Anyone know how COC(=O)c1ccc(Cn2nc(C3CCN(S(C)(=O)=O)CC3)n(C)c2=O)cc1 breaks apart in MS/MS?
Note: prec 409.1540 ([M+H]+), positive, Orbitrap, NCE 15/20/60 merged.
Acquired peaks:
82.0648 / 121 C5H8N+
90.0460 / 24 C7H6+
118.0409 / 79
121.0644 / 333 C8H9O+
123.0912 / 73
130.0284 / 54
149.0593 / 247 C9H9O2+
162.0581 / 26 C6H12NO2S+
203.0847 / 35
377.1293 / 29 C17H21N4O4S+
395.1384 / 1000 C17H23N4O5S+
409.1534 / 114 C18H25N4O5S+
